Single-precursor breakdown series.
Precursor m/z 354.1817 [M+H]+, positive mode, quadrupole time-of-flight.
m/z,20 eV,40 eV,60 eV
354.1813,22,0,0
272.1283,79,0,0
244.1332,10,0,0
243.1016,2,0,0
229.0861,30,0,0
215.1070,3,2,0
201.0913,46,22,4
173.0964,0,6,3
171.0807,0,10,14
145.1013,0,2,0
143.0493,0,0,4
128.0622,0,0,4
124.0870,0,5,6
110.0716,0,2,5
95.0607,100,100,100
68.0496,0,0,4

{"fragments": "272.1283 C16H18NO3+, 244.1332 C15H18NO2+, 229.0861 C14H13O3+, 201.0913 C13H13O2+, 171.0807 C12H11O+, 95.0607 C5H7N2+", "formula": "C20H23N3O3", "smiles": "CN(Cc1cnn(C)c1)C(=O)COc1ccc2oc3c(c2c1)CCCC3"}
